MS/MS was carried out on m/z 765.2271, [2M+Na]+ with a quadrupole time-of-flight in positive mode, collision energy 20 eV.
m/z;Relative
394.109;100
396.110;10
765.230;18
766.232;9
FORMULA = C20H21NO4S
FRAGMENTS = 394.109 C20H21NNaO4S+
